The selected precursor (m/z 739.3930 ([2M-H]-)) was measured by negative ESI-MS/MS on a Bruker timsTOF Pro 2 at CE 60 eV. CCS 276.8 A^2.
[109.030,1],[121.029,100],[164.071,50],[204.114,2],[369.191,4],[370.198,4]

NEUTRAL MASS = 370.2005
FORMULA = C20H26N4O3
SMILES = C1CN(C(=O)Nc2cn(C)nc2C2CCCCC2)Cc2ccc(O)cc2O1
NAME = N-(3-cyclohexyl-1-methyl-1H-pyrazol-4-yl)-8-hydroxy-2,3,4,5-tetrahydro-1,4-benzoxazepine-4-carboxamide
